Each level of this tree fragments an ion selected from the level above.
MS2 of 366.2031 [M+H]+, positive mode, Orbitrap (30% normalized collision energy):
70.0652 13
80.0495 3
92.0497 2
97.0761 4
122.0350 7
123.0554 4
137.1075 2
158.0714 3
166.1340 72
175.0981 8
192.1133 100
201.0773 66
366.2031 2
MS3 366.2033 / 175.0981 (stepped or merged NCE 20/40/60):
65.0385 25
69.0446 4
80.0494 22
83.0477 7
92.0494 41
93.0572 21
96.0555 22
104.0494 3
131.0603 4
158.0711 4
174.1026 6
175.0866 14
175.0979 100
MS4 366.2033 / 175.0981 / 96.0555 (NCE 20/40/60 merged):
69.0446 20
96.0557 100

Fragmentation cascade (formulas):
C19H24N7O+, minus C10H13N3O gives C9H11N4+, minus C5H5N gives C4H6N3+
{"formula": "C19H23N7O", "smiles": "Cn1nccc1C1CCCN(C(=O)Nc2ccn(Cc3ccncc3)n2)C1"}
